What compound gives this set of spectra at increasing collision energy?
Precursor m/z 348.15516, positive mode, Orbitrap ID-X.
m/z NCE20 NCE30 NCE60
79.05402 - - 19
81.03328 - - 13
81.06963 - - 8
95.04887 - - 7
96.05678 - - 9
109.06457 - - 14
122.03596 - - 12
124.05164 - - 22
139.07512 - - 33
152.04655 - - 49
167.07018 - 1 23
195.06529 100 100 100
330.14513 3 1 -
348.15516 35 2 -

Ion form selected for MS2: [M+H]+. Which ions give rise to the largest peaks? 195.06529 C10H11O4+; 167.07018 C9H11O3+; 139.07512 C8H11O2+; 109.06457 C7H9O+. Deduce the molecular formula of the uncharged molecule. C17H21N3O5. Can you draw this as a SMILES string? COc1cc(C(=O)NCc2nc(=O)c(C)c(C)[nH]2)cc(OC)c1OC.
